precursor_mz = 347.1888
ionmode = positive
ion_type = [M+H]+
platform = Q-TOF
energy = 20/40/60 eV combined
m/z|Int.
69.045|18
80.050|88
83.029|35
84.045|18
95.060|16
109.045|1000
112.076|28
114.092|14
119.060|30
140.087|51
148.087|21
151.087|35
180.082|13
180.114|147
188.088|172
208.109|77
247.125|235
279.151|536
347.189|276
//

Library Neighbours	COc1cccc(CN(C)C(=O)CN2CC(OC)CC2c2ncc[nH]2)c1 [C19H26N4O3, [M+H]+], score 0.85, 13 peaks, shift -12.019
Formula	C18H23FN4O2
Diagnostic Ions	109.045 = fluorobenzyl
Smiles	COC1CC(c2ncc[nH]2)N(CC(=O)N(C)Cc2ccccc2F)C1
